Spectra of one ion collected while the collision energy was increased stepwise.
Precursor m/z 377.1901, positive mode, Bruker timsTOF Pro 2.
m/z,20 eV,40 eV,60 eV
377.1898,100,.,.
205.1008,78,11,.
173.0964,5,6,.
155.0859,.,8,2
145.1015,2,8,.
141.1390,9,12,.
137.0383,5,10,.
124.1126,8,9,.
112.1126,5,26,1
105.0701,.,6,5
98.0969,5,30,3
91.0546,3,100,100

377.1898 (C20H29N2O3S+) dominates at low energy and 91.0546 (C7H7+) at high energy.
Adduct	[M+H]+
Fragments	205.1008 C8H17N2O2S+, 112.1126 C7H14N+, 98.0969 C6H12N+, 91.0546 C7H7+
Formula	C20H28N2O3S
Name	N-cyclopentyl-1-[2-(3-phenylcyclobutyl)acetyl]azetidine-3-sulfonamide
Smiles	O=C(CC1CC(c2ccccc2)C1)N1CC(S(=O)(=O)NC2CCCC2)C1
